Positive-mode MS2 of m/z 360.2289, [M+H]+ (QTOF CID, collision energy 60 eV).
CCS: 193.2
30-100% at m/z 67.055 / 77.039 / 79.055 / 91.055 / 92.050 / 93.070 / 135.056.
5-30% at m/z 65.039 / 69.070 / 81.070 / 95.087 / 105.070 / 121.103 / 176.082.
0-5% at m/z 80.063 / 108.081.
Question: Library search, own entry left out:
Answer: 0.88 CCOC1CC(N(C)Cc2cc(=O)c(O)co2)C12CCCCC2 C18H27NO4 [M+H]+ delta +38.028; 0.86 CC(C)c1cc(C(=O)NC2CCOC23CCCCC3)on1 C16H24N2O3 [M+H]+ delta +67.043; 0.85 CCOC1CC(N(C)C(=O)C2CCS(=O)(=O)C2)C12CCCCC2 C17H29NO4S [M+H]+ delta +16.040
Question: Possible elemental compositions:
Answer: C11H31FN7O3P (+1.7 ppm), C20H29N3O3 (+2.0 ppm), C18H34NO4P (-2.6 ppm), C18H31F2N3S (+2.6 ppm), C20H29F4N (-5.5 ppm); 28 CHNOPSFCl formulas within 10 ppm
Question: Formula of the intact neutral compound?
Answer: C20H29N3O3
Question: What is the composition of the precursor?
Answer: C20H30N3O3+
Question: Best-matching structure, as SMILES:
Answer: CCOC1CC(N(C)C(=O)c2cc(C)c(C(N)=O)cn2)C12CCCCC2
Question: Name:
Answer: N2-{3-ethoxyspiro[3.5]nonan-1-yl}-N2,4-dimethylpyridine-2,5-dicarboxamide
